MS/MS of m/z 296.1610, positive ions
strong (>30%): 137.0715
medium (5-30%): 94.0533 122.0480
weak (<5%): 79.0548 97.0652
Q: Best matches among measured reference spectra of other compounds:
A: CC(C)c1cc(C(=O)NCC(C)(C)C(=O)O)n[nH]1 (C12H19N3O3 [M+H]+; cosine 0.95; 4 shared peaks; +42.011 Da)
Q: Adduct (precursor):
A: [M+H]+
Q: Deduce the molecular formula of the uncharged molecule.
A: C14H21N3O4
Q: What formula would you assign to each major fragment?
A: 137.0715 C7H9N2O+, 122.0480 C6H6N2O+, 94.0533 C5H6N2+
Q: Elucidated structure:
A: CC(C)c1cc(C(=O)NCC2(C(=O)O)CCOCC2)n[nH]1
Q: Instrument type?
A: Bruker timsTOF Pro 2
Q: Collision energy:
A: 60 eV
Q: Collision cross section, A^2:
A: 170.0
